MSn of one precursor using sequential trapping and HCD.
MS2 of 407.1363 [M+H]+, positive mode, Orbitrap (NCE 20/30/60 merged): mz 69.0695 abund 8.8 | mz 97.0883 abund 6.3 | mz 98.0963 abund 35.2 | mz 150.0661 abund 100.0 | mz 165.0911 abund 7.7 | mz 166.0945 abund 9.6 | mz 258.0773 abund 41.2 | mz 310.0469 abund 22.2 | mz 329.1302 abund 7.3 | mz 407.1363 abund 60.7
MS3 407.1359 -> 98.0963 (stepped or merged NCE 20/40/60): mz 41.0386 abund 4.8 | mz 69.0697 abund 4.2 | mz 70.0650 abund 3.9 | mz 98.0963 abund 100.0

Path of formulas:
C16H22F3N4O3S+ -(C10H10F3N3O3S)-> C6H12N+
Identify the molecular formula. C16H21F3N4O3S. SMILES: C(Oc1ccc2nc(C)cn2n1)C1CCN(S(=O)(=O)CCC(F)(F)F)CC1.
